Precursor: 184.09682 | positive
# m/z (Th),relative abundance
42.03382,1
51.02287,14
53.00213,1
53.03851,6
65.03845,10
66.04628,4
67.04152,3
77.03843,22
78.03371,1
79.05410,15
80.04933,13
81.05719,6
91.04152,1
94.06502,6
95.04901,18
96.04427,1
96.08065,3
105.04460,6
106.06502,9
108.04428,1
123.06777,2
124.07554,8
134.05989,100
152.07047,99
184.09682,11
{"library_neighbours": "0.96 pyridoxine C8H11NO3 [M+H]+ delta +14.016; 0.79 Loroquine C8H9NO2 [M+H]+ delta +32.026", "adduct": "[M+H]+", "neutral_mass": "183.0895", "formula": "C9H13NO3", "fragments": "152.07047 C8H10NO2+; 134.05989 C8H8NO+; 124.07554 C7H10NO+; 106.06502 C7H8N+; 96.08065 C6H10N+; 94.06502 C6H8N+; 81.05719 C5H7N+; 80.04933 C5H6N+", "rdbe": "4", "class": "Organoheterocyclic compounds > Pyridines and derivatives", "groups": "alcohol, methoxy, pyridine", "name": "Ginkgotoxin", "smiles": "Cc1ncc(CO)c(COC)c1O", "main_genus": "Ginkgo", "instrument": "Orbitrap ID-X, MSn scans merged into one pseudo-MS2", "collision_energy": "stepped or merged NCE 20/30/40/60"}
